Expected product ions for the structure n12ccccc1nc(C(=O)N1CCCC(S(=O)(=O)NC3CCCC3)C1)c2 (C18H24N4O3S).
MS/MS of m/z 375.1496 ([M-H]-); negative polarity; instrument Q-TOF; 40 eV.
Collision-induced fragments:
63.9628	29	O2S-
64.9699	24	HO2S-
148.0443	100	C5H10NO2S-
186.0665	2	C10H8N3O-
Collision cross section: 186.4
